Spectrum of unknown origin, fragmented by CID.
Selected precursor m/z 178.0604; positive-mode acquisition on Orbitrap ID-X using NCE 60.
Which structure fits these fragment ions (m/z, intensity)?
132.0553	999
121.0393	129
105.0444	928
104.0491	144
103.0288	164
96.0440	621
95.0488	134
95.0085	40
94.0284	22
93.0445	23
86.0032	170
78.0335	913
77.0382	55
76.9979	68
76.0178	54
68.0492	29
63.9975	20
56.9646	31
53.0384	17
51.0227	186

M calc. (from [M+H]+): 178.0604 - 1.0073 = 177.0531 Da
There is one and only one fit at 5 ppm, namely C8H7N3O2 (error -4.0 ppm, RDBE 7).
Fragment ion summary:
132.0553 C7H6N3+, loss of formic acid (or H2O + CO) (CH2O2)
103.0288 C6H3N2+, loss of C2H5NO2
Proposed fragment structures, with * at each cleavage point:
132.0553 *Cn1ncc2cccnc21
It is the C8H7N3O2 compound drawn as O=C(O)Cn1ncc2cccnc21.
